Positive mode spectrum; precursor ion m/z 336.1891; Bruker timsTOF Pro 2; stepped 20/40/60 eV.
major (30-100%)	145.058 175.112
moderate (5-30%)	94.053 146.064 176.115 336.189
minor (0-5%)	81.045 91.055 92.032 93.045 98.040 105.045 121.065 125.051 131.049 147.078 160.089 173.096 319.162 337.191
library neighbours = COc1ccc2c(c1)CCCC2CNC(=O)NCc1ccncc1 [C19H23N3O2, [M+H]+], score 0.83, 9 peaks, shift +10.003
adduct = [M+H]+
candidate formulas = C20H27ClFN (+0.6 ppm), C15H24F3N3O2 (-0.7 ppm), C10H25ClF3N7 (+1.8 ppm), C18H23F2N3O (+2.7 ppm), C8H24F3N9S (-2.8 ppm); 25 CHNOPSFCl formulas within 10 ppm
formula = C18H23F2N3O
smiles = COc1ccc2c(c1)CCCC2CNCc1cnn(CC(F)F)c1
